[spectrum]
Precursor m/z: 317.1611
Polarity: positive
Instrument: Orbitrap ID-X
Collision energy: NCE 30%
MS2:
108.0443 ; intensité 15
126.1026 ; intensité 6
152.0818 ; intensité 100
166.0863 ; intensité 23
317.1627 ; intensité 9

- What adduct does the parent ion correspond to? [M+H]+
- Neutral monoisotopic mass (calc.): 316.1535
- What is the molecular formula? C16H20N4O3
- Resolved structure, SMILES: CCc1nn(C)cc1NC(=O)Nc1ccc2c(c1)OC(C)(C)O2
